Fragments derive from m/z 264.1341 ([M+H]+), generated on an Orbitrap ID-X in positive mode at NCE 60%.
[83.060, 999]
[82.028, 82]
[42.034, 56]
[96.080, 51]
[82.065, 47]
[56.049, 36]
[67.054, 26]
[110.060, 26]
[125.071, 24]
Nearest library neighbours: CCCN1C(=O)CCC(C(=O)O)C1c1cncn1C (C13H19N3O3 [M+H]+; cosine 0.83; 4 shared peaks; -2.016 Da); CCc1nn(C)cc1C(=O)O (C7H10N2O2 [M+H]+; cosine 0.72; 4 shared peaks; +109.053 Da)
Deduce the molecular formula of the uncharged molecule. C13H17N3O3
Major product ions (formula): 96.080 C6H10N+; 83.060 C4H7N2+; 82.065 C5H8N+; 82.028 C4H4NO+; 56.049 C3H6N+; 42.034 C2H4N+
Fragment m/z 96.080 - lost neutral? C7H8N2O3
Detected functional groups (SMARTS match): carboxylic acid, lactam, imidazole
Structure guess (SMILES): Cn1cncc1C1C(C(=O)O)CCC(=O)N1C1CC1
